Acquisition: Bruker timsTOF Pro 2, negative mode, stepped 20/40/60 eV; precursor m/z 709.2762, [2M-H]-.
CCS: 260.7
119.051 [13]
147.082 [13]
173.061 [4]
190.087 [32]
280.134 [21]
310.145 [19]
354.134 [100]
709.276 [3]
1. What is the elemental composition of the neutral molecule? C20H21NO5
2. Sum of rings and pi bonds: 11
3. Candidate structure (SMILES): COc1ccc(CNC(=O)CC2CCOc3ccccc32)cc1C(=O)O
